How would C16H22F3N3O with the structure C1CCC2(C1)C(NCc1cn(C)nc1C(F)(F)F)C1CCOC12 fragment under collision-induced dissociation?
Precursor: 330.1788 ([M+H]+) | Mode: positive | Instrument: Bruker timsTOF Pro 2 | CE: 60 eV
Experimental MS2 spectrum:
68.995|2% [CF3+]
77.039|3% [C6H5+]
79.055|6% [C6H7+]
81.071|3% [C6H9+]
83.049|5% [C5H7O+]
91.055|4%
105.070|3% [C8H9+]
110.022|7%
113.052|3%
134.022|6% [C5H3F3N+]
163.049|100% [C6H6F3N2+]
